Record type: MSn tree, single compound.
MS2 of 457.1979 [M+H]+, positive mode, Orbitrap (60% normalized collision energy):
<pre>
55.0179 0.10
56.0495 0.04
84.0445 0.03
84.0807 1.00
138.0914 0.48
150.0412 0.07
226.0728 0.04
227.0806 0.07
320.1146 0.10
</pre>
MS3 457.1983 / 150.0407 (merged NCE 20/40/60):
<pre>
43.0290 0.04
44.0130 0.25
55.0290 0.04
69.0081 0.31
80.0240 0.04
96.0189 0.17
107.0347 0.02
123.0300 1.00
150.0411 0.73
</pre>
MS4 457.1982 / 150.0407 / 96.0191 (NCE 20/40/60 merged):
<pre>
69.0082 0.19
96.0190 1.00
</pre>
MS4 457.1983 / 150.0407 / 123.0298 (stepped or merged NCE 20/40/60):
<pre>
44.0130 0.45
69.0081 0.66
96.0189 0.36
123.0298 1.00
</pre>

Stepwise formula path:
C25H25N6O3+, minus C20H21NO2 gives C5H4N5O+, minus C2H2N2 gives C3H2N3O+
C25H25N6O3+, minus C20H21NO2 gives C5H4N5O+, minus CHN gives C4H3N4O+
{"formula": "C25H24N6O3", "smiles": "C=CC(=O)N1CCCC(n2c(=O)n(-c3ccc(Oc4ccccc4)cc3)c3c(N)ncnc32)C1"}
